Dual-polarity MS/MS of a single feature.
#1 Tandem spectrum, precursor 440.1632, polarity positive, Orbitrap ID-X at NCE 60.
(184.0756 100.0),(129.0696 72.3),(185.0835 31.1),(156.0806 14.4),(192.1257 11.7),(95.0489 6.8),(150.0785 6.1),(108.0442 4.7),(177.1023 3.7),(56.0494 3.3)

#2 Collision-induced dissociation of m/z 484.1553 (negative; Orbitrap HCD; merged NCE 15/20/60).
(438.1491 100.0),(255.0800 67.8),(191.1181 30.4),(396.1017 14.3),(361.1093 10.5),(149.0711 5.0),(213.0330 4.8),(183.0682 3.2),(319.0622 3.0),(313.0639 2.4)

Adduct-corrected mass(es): 439.1559 from 440.1632 as [M+H]+; 439.1571 from 484.1553 as [M+HCOO]-.
- Candidate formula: C23H25N3O4S
- What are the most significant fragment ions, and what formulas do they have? from the [M+HCOO]- precursor, 438.1491 C23H24N3O4S-; 396.1017 C20H18N3O4S-; 255.0800 C11H15N2O3S-; 213.0330 C8H9N2O3S-; 191.1181 C11H15N2O-
- Enter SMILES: CC(C)N1CCCn2cc(S(=O)(=O)Nc3ccc(Oc4ccccc4)cc3)cc2C1=O
- What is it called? 1-OXO-N-(4-PHENOXYPHENYL)-2-(PROPAN-2-YL)-1H,2H,3H,4H,5H-PYRROLO[1,2-A][1,4]DIAZEPINE-8-SULFONAMIDE
